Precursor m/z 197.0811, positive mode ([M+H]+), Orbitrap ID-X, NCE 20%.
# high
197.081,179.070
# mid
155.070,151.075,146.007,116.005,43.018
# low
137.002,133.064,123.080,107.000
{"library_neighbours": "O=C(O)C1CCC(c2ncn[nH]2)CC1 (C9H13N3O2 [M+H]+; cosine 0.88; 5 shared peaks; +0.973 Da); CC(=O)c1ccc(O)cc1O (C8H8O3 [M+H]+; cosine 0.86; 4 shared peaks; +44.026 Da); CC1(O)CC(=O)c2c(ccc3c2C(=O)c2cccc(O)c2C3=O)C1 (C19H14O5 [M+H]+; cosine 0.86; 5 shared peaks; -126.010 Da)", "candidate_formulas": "C10H12O4 (+1.3 ppm), C8H14F2OS (+2.5 ppm), C7H13FO5 (-4.5 ppm)", "formula": "C10H12O4", "fragments": "179.070 C10H11O3+; 155.070 C8H11O3+; 151.075 C9H11O2+; 133.064 C9H9O+; 123.080 C8H11O+; 43.018 C2H3O+", "np_class": "Polyketides > Phloroglucinols > Acyl phloroglucinols", "groups": "ketone, phenol, methoxy, benzene ring", "smiles": "COc1cc(O)c(C(C)=O)c(OC)c1", "name": "Xanthoxylin", "reported_from": "Croton nepetifolius, Sebastiania schottiana, Zanthoxylum piasezkii and others"}
